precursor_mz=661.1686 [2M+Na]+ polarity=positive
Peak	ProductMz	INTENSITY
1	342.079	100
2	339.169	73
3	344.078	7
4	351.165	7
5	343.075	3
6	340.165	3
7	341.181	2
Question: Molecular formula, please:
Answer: C13H18FNO5S
Question: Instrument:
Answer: Bruker timsTOF Pro 2
Question: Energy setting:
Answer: 40 eV
Question: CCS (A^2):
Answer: 248.2
